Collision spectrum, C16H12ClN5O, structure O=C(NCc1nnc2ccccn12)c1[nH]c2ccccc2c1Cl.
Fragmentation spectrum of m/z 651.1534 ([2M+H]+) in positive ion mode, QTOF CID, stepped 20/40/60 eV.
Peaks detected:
326.080 (100), 149.083 (10), 132.056 (14), 120.056 (2)
